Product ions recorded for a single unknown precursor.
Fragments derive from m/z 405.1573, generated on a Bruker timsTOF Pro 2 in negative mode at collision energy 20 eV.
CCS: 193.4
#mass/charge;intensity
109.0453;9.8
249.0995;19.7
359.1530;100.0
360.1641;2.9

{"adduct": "[M+HCOO]-", "formula": "C18H21FN4O3", "rdbe": "10", "groups": "amide, benzene ring, piperidine, aryl fluoride", "smiles": "Cc1noc(C2CCN(C(=O)CNC(=O)Cc3cccc(F)c3)CC2)n1"}
